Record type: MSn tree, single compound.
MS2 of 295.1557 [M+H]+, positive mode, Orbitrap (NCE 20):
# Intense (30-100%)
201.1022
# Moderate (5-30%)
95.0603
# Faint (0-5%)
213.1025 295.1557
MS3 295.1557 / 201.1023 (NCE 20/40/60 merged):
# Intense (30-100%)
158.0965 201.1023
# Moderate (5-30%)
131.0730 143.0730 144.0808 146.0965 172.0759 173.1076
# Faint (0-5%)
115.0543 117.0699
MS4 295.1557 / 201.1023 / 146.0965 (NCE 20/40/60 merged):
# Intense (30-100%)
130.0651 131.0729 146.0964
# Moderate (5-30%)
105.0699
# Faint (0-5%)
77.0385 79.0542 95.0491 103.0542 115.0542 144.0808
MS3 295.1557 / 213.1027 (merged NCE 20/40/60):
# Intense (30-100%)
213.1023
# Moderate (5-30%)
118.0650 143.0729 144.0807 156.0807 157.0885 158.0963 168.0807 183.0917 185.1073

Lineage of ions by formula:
C17H19N4O+, minus C5H6N2 gives C12H13N2O+, minus C2HNO gives C10H12N+
C17H19N4O+, minus C4H6N2 gives C13H13N2O+
Formula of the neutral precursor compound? C17H18N4O
Which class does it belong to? N-alkylindoles
What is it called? alosetron
Q: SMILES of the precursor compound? Cc1[nH]cnc1CN1CCc2c(c3ccccc3n2C)C1=O
